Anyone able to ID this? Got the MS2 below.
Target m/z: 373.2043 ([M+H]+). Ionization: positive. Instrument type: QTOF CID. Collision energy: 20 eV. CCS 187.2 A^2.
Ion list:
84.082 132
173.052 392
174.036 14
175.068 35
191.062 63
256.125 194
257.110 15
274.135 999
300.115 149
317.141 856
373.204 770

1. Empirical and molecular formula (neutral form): C20H25FN4O2
2. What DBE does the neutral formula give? 10
3. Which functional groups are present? amide; urea; benzene ring; pyridine; piperidine; aryl fluoride
4. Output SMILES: CC(C)(C)NC(=O)N1CCC(NC(=O)c2cc(F)cc3cccnc23)CC1
